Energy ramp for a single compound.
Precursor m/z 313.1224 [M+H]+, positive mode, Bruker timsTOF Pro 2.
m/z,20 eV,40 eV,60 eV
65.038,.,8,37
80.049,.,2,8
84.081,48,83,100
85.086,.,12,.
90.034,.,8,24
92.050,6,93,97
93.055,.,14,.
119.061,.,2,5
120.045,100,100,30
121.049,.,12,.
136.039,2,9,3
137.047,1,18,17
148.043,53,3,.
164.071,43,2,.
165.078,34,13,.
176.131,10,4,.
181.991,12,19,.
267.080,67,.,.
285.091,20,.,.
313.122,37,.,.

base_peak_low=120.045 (C7H6NO+); base_peak_high=84.081 (C5H10N+)
Formula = C14H20N2O4S
Smiles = CCOC(=O)c1cccc(NS(=O)(=O)N2CCCCC2)c1
Name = ethyl 3-[(piperidine-1-sulfonyl)amino]benzoate
